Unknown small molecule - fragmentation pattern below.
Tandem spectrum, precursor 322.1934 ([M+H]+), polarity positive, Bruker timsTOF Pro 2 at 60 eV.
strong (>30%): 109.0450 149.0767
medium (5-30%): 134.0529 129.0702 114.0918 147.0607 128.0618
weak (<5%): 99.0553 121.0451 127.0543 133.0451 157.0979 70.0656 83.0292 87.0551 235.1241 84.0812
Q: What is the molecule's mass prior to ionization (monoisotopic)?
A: 321.1853
Q: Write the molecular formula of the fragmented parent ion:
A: C17H25FN3O2+
Q: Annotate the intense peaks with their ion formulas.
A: 149.0767 C10H10F+, 147.0607 C10H8F+, 134.0529 C9H7F+, 129.0702 C10H9+, 121.0451 C8H6F+, 114.0918 C6H12NO+, 109.0450 C7H6F+, 99.0553 C4H7N2O+
Q: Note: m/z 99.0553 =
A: C4H7N2O+
Q: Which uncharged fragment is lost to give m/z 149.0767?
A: C7H15N3O2
Q: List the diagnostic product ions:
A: 109.0450 = fluorobenzyl; 70.0656 = pyrrolinium (proline/pyrrolidine immonium)
Q: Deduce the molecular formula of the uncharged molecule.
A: C17H24FN3O2
Q: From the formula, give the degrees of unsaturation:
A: 7
Q: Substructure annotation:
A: tertiary amine, urea, benzene ring, morpholine, pyrrolidine, aryl fluoride
Q: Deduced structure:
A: O=C(NCCN1CCOCC1)N1CCCC1c1cccc(F)c1
